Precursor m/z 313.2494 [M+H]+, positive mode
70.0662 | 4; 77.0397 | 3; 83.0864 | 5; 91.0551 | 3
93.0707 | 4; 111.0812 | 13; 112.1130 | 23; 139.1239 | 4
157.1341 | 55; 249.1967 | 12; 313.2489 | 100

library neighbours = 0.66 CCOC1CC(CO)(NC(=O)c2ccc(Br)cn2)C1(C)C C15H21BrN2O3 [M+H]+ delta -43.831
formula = C17H32N2O3
fragments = 249.1967 C15H25N2O+; 157.1341 C8H17N2O+; 139.1239 C8H15N2+; 112.1130 C7H14N+; 111.0812 C7H11O+; 93.0707 C7H9+; 83.0864 C6H11+; 70.0662 C4H8N+
smiles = CCOC1CC(CO)(NC2CCCN(C(C)C)C2=O)C1(C)C
instrument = Bruker timsTOF Pro 2
collision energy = stepped 20/40/60 eV
ccs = 177.3
